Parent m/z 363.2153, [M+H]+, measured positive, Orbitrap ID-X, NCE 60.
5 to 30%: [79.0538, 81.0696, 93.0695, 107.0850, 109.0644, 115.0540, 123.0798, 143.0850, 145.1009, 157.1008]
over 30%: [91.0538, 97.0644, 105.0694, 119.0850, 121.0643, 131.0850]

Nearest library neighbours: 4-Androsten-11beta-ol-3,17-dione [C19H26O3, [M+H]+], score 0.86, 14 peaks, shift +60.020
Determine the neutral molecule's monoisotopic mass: 362.2093
Which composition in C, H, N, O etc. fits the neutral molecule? C21H30O5
Assign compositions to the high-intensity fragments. 131.0850 C10H11+, 121.0643 C8H9O+, 91.0538 C7H7+
Which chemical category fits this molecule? Lipids and lipid-like molecules > Steroids and steroid derivatives > Hydroxysteroids
npclassifier: Terpenoids > Steroids > Pregnane steroids
Which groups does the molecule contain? ketone; alcohol; steroid-type tetracycle
Assigned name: hydrocortisone
Proposed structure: CC12CCC(=O)C=C1CCC1C2C(O)CC2(C)C1CCC2(O)C(=O)CO
Organism(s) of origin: Homo sapiens
